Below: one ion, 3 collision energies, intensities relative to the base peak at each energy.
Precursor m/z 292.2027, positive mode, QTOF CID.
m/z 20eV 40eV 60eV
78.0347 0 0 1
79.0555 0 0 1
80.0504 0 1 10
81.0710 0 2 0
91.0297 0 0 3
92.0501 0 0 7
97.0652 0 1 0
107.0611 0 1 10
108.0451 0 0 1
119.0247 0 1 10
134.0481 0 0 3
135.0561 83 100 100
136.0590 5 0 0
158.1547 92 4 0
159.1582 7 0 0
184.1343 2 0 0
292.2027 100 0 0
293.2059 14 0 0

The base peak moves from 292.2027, C16H26N3O2+, at the lowest energy to 135.0561, C7H7N2O+, at the highest.
Adduct: [M+H]+
Fragments: 158.1547 C9H20NO+, 135.0561 C7H7N2O+, 119.0247 C6H3N2O+
Formula: C16H25N3O2
Smiles: CCCN(CC1CCCCO1)C(=O)Nc1cncc(C)c1
Name: 1-(5-methylpyridin-3-yl)-3-[(oxan-2-yl)methyl]-3-propylurea
